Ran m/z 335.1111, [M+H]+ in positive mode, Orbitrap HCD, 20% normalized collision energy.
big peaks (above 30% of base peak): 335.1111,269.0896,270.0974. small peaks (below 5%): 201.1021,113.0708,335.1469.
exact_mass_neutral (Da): 334.1041. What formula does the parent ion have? C16H14F3N4O+. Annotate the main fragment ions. 270.0974 C13H13F3N2O+; 269.0896 C13H12F3N2O+; 201.1021 C12H13N2O+. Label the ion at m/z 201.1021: C12H13N2O+. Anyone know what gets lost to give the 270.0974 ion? C3HN2. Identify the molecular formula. C16H13F3N4O. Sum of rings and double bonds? 11. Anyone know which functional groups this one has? nitrile; benzene ring; pyrazole; trifluoromethyl. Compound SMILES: Cc1nn(C)c2c1C(c1ccc(C(F)(F)F)cc1)C(C#N)=C(N)O2. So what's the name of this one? BQU57.
